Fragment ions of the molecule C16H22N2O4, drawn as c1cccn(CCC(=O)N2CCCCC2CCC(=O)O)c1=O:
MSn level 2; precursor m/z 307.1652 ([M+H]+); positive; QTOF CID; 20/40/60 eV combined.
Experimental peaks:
mz:78.0340 ab:2 | mz:96.0446 ab:29 | mz:140.1073 ab:100 | mz:150.0554 ab:45 | mz:158.1178 ab:3 | mz:194.1182 ab:9 | mz:212.1287 ab:37 | mz:307.1661 ab:7
